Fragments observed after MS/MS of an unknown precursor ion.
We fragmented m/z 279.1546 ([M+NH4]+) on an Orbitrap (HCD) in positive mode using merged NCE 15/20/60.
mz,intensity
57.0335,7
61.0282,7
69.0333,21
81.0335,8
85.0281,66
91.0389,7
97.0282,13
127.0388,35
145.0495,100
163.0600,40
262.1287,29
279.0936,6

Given [M+NH4]+, one obtains M = 279.1546 - 18.0338 = 261.1208 Da.
Within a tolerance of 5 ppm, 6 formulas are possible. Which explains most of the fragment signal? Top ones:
C11H19NO6 -1.8 ppm, 83%
C7H15F4N5O -1.9 ppm, 21%
C10H14F3N5 +2.5 ppm, 12%
C12H20FNO2S +3.4 ppm, 37%
The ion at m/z 145.0495 discriminates the candidates: C11H19NO6 gives C6H9O4+, while C12H20FNO2S offers no subformula.
Best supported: C11H19NO6, mass error -1.8 ppm, RDBE 3.
Annotated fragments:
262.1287 C11H20NO6+, loss of ammonia from the adduct (H3N)
163.0600 C6H11O5+, loss of C5H12N2O
145.0495 C6H9O4+, loss of C5H14N2O2
127.0388 C6H7O3+, loss of C5H16N2O3
85.0281 C4H5O2+, loss of C7H18N2O4
Possible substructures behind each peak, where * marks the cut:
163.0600 *C1OC(CO)C(O)C(O)C1O
Conclusion: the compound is CC(C#N)C(C)OC1OC(CO)C(O)C(O)C1O, formula C11H19NO6.
